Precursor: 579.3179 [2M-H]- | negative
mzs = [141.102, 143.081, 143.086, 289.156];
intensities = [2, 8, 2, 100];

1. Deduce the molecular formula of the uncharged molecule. C16H22N2O3
2. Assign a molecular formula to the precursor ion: C32H43N4O6-
3. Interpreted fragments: 143.081 C6H11N2O2-
4. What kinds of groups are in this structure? carboxylic acid; amide; tertiary amine; benzene ring; piperazine
5. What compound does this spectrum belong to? 2-[4-(4-phenylbutanoyl)piperazin-1-yl]acetic acid
6. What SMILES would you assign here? O=C(O)CN1CCN(C(=O)CCCc2ccccc2)CC1
7. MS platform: Bruker timsTOF Pro 2
8. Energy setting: stepped 20/40/60 eV
9. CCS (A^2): 244.1
